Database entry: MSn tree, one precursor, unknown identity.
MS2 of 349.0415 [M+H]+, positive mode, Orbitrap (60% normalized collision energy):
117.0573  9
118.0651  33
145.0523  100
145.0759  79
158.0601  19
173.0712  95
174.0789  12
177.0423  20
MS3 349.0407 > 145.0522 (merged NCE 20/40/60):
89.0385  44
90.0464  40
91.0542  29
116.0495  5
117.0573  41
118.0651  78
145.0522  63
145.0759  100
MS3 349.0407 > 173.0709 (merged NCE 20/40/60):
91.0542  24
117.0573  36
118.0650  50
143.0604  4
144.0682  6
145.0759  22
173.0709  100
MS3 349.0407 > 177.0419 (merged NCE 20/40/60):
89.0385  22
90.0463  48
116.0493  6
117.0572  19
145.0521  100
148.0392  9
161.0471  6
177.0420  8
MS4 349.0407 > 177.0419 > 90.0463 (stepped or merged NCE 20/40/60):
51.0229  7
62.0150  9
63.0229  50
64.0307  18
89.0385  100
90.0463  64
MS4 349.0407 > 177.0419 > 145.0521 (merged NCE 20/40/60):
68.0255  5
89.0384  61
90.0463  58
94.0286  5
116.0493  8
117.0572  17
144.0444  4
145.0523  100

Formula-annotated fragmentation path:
C16H14ClN2O3S+ -(C6H5ClO2S)-> C10H9N2O+
Formula: C16H13ClN2O3S
Predicted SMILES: O=S(=O)(NCc1ccc(-c2ccoc2)nc1)c1ccccc1Cl
